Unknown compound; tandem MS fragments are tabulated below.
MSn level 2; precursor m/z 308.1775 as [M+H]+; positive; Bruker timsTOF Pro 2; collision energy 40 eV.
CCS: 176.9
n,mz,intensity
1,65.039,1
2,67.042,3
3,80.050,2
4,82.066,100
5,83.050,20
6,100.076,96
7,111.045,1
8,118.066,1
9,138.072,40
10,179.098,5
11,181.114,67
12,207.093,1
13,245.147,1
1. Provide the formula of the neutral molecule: C16H22FN3O2
2. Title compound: 3-amino-3-[4-(2-fluorophenyl)piperazine-1-carbonyl]cyclopentan-1-ol
3. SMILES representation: NC1(C(=O)N2CCN(c3ccccc3F)CC2)CCC(O)C1
